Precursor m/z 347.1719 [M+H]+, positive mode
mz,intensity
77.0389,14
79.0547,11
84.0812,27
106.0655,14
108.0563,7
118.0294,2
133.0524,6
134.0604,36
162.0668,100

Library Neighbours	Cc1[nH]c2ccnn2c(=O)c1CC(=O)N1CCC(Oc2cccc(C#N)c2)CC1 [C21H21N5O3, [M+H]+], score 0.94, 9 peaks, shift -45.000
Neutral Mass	346.1641
Formula	C17H22N4O4
Precursor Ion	C17H23N4O4+
Fragments	162.0668 C8H8N3O+, 134.0604 C8H8NO+, 84.0812 C5H10N+
Smiles	CCOC(=O)C1(NC(=O)Cc2c(C)[nH]c3ccnn3c2=O)CCCC1
Instrument	Bruker timsTOF Pro 2
Collision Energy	60 eV
Ccs	183.0
